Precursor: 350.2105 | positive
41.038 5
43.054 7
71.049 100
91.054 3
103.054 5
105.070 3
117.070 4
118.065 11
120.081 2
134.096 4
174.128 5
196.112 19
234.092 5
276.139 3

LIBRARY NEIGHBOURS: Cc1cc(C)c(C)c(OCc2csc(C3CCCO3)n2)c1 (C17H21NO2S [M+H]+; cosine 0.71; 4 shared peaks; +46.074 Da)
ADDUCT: [M+H]+
NEUTRAL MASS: 349.2042
FORMULA: C23H27NO2
PRECURSOR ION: C23H28NO2+
SMILES: C1(C)(c2ccccc2)CC(C)(C)N(C(=O)C2CCCO2)c2ccccc21
NAME: 2,2,4-trimethyl-4-phenyl-1-(tetrahydro-2-furanylcarbonyl)-1,2,3,4-tetrahydroquinoline
INSTRUMENT: Orbitrap ID-X
COLLISION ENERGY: 60% (normalized)
